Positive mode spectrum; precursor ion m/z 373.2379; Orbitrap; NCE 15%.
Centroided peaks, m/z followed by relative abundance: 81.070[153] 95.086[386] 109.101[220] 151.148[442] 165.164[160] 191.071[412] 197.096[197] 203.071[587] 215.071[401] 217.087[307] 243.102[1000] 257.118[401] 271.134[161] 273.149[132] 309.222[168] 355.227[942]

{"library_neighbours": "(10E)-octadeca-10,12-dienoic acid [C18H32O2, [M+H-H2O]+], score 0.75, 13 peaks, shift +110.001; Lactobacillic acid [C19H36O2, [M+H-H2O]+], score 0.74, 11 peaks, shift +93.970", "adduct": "[M+H-H2O]+", "formula": "C23H34O5", "class": "Benzenoids > Benzene and substituted derivatives > Phenoxyacetic acid derivatives", "groups": "carboxylic acid; alcohol; benzene ring", "name": "Treprostinil", "smiles": "CCCCCC(O)CCC1C(O)CC2Cc3c(cccc3OCC(=O)O)CC21"}
